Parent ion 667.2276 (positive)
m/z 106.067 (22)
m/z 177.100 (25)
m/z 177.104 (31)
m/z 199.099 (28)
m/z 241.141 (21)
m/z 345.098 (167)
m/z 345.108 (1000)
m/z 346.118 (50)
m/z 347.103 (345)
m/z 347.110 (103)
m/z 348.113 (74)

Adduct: [2M+Na]+
Neutral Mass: 322.1197
Formula: C15H19ClN4O2
Groups: amide; lactam; pyrrolidine; pyrazole; aryl chloride
Smiles: CN1CC2CCC(CC1=O)N2C(=O)c1[nH]nc(C2CC2)c1Cl
Instrument: Bruker timsTOF Pro 2
Collision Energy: 60 eV
Ccs: 242.2
